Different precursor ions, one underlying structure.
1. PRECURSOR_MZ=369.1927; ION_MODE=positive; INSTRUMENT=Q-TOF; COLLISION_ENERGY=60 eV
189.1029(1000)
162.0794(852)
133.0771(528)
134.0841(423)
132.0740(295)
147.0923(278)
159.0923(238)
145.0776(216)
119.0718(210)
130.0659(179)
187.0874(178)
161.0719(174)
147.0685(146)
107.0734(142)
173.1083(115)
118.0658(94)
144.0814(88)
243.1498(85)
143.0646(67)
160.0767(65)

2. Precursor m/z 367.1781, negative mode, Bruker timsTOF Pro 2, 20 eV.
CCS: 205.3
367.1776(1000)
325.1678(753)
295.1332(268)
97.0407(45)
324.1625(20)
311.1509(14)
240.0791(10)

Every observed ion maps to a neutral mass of 368.1854 from 369.1927 as [M+H]+, 368.1854 from 367.1781 as [M-H]-.
formula: C20H24N4O3
fragments: from the [M+H]+ precursor, 189.1029 C11H13N2O+, 162.0794 C9H10N2O+, 147.0923 C9H11N2+, 134.0841 C8H10N2+, 133.0771 C8H9N2+
smiles: Cc1cc(NC(=O)C(C)Nc2ccc3c(c2)CCC(=O)N3CC2CC2)no1
